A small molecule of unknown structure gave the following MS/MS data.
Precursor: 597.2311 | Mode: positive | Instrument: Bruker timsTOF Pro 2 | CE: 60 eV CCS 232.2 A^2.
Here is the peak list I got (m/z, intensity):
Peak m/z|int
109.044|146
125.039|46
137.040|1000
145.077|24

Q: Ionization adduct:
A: [2M+H]+
Q: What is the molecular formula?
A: C17H15FN2O2
Q: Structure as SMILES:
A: Cc1cc(F)ccc1C(=O)N1CCNC(=O)c2ccccc21
